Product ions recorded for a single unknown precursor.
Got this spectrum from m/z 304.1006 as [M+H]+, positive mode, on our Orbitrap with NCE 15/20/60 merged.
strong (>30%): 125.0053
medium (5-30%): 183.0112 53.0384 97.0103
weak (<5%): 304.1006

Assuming [M+H]+, subtracting the adduct gives 304.1006 - 1.0073 = 303.0933 Da for the neutral.
Accurate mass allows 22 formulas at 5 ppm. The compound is C16H17NO3S (+1.3 ppm, 9 rings plus double bonds).
Consistent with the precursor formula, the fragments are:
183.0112 C8H7O3S+, loss of C8H11N
125.0053 C6H5OS+, loss of C10H13NO2
97.0103 C5H5S+, loss of C11H13NO3
Product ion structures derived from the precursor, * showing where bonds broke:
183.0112 *C(=O)COC(=O)c1ccc(C)s1
125.0053 *C(=O)c1ccc(C)s1
97.0103 *c1ccc(C)s1
Compound: c1(C)ccc(C(=O)OCC(=O)NCCc2ccccc2)s1; Formula: C16H17NO3S
